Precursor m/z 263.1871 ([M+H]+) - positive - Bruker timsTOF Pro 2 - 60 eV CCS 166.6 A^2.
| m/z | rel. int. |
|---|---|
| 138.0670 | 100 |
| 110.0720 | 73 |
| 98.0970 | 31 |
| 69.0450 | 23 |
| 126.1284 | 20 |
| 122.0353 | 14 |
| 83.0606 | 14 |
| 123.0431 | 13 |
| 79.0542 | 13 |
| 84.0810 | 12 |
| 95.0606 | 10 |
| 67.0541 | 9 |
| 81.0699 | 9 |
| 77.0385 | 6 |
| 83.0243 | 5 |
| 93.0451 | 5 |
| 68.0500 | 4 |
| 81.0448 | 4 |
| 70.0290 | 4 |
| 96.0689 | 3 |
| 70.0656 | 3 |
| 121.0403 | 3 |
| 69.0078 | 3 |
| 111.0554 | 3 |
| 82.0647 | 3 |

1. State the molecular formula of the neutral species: C14H22N4O
2. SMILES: Cc1cc(NC(=O)N2CCC3(CCC3)CC2)nn1C
3. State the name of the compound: N-(1,5-dimethyl-1H-pyrazol-3-yl)-7-azaspiro[3.5]nonane-7-carboxamide
